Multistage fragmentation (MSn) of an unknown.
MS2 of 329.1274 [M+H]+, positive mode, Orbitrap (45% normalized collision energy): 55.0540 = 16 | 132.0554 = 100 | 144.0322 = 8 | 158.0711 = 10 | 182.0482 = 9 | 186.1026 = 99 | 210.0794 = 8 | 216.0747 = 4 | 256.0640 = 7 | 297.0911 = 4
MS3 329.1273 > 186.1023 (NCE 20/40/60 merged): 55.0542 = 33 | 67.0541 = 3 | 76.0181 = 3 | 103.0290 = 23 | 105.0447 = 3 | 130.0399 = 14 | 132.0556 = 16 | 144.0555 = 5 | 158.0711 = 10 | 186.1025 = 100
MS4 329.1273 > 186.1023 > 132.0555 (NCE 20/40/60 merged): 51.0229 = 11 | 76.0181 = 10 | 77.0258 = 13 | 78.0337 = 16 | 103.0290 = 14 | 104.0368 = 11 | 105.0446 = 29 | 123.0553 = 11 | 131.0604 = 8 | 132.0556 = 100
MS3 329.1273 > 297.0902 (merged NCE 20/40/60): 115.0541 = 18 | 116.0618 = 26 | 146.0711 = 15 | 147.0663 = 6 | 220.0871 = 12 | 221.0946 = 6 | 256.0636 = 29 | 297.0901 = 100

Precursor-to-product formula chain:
C16H18ClN6+ -(C5H6ClN3)-> C11H12N3+ -(C4H6)-> C7H6N3+
C16H18ClN6+ -(H4N2)-> C16H14ClN4+
Q: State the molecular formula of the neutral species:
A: C16H17ClN6
Q: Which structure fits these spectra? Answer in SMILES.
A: CN(c1ncc(Cl)cn1)C1CCN(c2ccnc(C#N)c2)CC1
Q: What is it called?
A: 4-{4-[(5-chloropyrimidin-2-yl)(methyl)amino]piperidin-1-yl}pyridine-2-carbonitrile
